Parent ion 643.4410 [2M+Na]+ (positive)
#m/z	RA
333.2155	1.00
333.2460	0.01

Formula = C17H30N2O3
Fragments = 333.2155 C17H30N2NaO3+
Rdbe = 4
Instrument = Bruker timsTOF Pro 2
Collision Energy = 40 eV
Ccs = 252.0
